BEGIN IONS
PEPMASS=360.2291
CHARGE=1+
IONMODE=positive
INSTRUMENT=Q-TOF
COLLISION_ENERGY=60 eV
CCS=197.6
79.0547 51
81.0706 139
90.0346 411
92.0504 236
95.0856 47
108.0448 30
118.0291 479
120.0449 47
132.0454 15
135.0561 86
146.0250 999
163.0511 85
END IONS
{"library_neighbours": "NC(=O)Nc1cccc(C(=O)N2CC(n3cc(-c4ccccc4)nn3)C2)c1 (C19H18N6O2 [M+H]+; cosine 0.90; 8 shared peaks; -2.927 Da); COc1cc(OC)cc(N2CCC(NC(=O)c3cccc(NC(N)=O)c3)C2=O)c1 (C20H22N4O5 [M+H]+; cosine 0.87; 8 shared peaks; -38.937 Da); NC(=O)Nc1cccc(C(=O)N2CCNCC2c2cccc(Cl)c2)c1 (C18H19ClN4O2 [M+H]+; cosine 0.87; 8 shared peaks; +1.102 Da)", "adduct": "[M+H]+", "neutral_mass": "359.2209", "formula": "C20H29N3O3", "precursor_ion": "C20H30N3O3+", "fragments": "146.0250 C8H4NO2+, 118.0291 C7H4NO+, 90.0346 C6H4N+", "groups": "amide, urea, benzene ring", "smiles": "CC(C)CC1CC(NC(=O)Nc2cccc(C(=O)NC3CC3)c2)CCO1"}
